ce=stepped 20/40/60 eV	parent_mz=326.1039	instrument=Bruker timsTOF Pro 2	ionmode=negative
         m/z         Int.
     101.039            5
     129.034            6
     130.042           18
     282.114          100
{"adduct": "[M-H]-", "formula": "C18H17NO5", "precursor_ion": "C18H16NO5-", "smiles": "O=C(O)c1cc2cc(CN3CCOC(c4ccco4)C3)ccc2o1"}
